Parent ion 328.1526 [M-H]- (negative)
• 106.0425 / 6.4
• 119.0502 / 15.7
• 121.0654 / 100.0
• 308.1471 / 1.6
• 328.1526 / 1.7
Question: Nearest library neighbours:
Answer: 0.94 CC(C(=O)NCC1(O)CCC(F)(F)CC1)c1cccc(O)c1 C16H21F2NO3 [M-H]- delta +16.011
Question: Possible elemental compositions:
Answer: C15H27N3OS2 (+1.0 ppm), C17H22F3NO2 (-1.2 ppm), C16H28NO2PS (+6.2 ppm), C13H26F2NO4P (+9.5 ppm); 37 CHNOPSFCl formulas within 10 ppm
Question: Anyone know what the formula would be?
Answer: C17H22F3NO2
Question: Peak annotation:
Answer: 121.0654 C8H9O-, 119.0502 C8H7O-, 106.0425 C7H6O-
Question: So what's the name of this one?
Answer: 2-(3-hydroxyphenyl)-N-{[3-(trifluoromethyl)cyclohexyl]methyl}propanamide
Question: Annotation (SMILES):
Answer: CC(C(=O)NCC1CCCC(C(F)(F)F)C1)c1cccc(O)c1
Question: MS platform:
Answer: Bruker timsTOF Pro 2
Question: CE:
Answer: 40 eV
Question: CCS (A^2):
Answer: 174.2
